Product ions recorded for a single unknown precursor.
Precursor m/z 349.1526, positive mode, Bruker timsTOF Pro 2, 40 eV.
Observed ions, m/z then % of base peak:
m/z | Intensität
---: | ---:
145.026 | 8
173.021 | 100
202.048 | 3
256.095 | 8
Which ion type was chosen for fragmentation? [M+H]+. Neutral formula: C19H19F3N2O. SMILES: O=C(c1ccc(C(F)(F)F)cc1)N1CCCC(Nc2ccccc2)C1.
